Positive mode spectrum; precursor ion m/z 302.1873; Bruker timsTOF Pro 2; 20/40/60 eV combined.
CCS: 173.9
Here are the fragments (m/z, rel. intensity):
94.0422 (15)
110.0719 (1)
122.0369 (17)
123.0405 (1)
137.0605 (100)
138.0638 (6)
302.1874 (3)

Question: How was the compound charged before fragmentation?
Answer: [M+H]+
Question: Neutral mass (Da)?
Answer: 301.1790
Question: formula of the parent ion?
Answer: C17H24N3O2+
Question: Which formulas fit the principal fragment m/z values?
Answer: 137.0605 C8H9O2+
Question: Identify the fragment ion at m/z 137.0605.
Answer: C8H9O2+
Question: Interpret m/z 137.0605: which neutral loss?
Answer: C9H15N3
Question: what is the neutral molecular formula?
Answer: C17H23N3O2
Question: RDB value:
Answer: 8
Question: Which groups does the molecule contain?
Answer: phenol, methoxy, aniline nitrogen, benzene ring, pyrazole
Question: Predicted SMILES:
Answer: COc1ccc(CNc2cnn(C3CCCC3)c2C)cc1O
Question: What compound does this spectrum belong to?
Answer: 5-{[(1-cyclopentyl-5-methyl-1H-pyrazol-4-yl)amino]methyl}-2-methoxyphenol
